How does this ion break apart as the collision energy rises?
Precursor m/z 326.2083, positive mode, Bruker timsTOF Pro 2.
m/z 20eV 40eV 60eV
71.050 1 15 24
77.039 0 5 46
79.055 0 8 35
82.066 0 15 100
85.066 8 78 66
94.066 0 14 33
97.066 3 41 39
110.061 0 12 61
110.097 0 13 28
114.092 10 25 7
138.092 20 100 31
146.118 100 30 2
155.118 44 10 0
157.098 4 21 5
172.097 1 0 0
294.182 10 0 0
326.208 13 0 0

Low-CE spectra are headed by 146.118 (C7H16NO2+); high-CE spectra are headed by 82.066 (C5H8N+).
Question: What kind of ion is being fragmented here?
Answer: [M+H]+
Question: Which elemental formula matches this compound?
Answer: C16H27N3O4
Question: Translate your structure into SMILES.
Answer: COCC(NC(=O)NC1CCC(=O)NC12CCC2)C1CCCO1
